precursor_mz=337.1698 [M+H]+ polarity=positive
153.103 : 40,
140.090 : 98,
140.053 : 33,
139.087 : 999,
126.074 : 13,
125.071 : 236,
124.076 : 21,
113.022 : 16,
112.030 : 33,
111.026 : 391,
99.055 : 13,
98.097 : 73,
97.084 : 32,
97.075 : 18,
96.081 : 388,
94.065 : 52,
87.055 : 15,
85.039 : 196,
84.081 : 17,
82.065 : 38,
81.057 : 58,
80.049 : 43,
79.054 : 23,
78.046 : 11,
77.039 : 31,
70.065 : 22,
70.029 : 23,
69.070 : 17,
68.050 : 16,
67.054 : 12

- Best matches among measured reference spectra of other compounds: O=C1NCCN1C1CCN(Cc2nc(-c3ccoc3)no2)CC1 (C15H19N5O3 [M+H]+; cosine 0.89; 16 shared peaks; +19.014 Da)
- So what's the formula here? C16H24N4O2S
- Which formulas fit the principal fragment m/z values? 139.087 C7H11N2O+; 125.071 C6H9N2O+; 111.026 C6H7S+; 96.081 C6H10N+; 85.039 C3H5N2O+
- Structural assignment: O=C(CN1CCC(N2CCNC2=O)CC1)NCCc1ccsc1
- Name: 2-[4-(2-oxoimidazolidin-1-yl)piperidin-1-yl]-N-[2-(thiophen-3-yl)ethyl]acetamide
- MS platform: Bruker timsTOF Pro 2
- Energy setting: 60 eV
- Collision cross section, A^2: 180.1
